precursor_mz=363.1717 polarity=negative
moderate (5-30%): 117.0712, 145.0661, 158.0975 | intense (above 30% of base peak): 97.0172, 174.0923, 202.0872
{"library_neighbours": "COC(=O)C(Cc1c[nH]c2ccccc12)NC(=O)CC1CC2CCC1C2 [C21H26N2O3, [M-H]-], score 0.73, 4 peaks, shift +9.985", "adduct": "[M-H]-", "formula": "C22H24N2O3", "groups": "ester; amide; methoxy; benzene ring; indole", "smiles": "c1cc(CCC(=O)NC(Cc2c[nH]c3ccccc23)C(=O)OC)ccc1C", "instrument": "Bruker timsTOF Pro 2", "collision_energy": "40 eV", "ccs": "185.6"}
